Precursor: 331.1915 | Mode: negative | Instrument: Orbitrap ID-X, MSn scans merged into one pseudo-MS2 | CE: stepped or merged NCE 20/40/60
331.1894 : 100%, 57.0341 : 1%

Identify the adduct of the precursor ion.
[M-H]-
Deduce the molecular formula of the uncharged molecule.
C20H28O4
